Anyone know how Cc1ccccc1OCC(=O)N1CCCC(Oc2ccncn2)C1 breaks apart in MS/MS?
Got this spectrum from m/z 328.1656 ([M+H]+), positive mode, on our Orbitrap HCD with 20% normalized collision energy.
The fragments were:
mz=84.0805 int=0.09 [C5H10N+] / mz=121.0648 int=0.02 [C8H9O+] / mz=125.0833 int=0.02 [C7H11NO+] / mz=204.1384 int=0.09 [C13H18NO+] / mz=232.1334 int=1.00 [C14H18NO2+]
